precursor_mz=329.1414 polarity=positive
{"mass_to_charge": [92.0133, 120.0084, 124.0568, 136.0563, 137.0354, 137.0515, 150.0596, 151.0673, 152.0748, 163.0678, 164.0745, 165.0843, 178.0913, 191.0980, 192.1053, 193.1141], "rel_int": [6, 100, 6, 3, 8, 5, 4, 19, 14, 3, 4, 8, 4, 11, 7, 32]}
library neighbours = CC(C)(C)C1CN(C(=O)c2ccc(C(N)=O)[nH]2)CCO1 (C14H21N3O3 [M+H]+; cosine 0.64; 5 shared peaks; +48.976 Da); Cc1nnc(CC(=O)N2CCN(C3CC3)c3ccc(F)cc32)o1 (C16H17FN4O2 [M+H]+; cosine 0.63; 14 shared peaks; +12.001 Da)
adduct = [M+H]+
candidate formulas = C17H17FN4O2 (+1.7 ppm), C13H22F2O7 (+2.3 ppm), C20H24S2 (+6.6 ppm), C12H23F2N2O4P (-6.8 ppm); 51 CHNOPSFCl formulas within 10 ppm
formula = C17H17FN4O2
precursor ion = C17H18FN4O2+
fragments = 193.1141 C11H14FN2+; 191.0980 C11H12FN2+; 152.0748 C8H9FN2+; 151.0673 C8H8FN2+; 120.0084 C6H2NO2+
name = 5-(4-cyclopropyl-7-fluoro-1,2,3,4-tetrahydroquinoxaline-1-carbonyl)-1H-pyrrole-2-carboxamide
smiles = NC(=O)c1ccc(C(=O)N2CCN(C3CC3)c3ccc(F)cc32)[nH]1
instrument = Bruker timsTOF Pro 2
collision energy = 40 eV
ccs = 175.4
